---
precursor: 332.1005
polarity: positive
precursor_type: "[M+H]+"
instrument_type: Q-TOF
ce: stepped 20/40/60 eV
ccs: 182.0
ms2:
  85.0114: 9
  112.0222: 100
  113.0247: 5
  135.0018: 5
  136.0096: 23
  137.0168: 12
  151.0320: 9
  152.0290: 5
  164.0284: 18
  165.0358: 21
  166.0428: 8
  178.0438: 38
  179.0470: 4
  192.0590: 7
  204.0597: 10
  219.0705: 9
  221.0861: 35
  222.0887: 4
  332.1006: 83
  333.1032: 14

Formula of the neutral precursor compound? C15H17N5S2. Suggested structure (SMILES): Cc1ncsc1CN1CCN(c2ncnc3sccc23)CC1.
